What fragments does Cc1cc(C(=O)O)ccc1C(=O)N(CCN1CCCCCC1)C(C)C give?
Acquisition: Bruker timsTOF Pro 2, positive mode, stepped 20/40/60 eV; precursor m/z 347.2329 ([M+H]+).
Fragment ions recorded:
77.039 2
79.054 3
107.050 15
135.045 28
163.040 68
206.082 100
248.129 94
347.234 46
CCS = 189.5
